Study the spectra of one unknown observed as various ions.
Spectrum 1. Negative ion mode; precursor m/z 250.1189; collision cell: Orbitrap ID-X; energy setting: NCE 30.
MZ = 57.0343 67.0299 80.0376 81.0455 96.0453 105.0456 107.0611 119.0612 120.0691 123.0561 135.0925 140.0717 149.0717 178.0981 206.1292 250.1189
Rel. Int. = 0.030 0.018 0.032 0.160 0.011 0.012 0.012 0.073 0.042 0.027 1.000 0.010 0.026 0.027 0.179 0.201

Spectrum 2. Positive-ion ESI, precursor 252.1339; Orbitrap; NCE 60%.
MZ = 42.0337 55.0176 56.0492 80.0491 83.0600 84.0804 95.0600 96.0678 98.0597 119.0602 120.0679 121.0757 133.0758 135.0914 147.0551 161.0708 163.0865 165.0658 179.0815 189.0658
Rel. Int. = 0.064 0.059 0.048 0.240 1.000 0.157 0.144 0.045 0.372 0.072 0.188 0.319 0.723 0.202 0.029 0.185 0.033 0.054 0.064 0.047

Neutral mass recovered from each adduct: 251.1262 from 250.1189 as [M-H]-, 251.1266 from 252.1339 as [M+H]+.
FORMULA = C12H17N3O3
FRAGMENTS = from the [M-H]- precursor, 206.1292 C11H16N3O-, 135.0925 C8H11N2-, 120.0691 C7H8N2-, 119.0612 C7H7N2-, 81.0455 C4H5N2-
SMILES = CCN1C(=O)CCC(C(=O)O)C1c1nccn1C
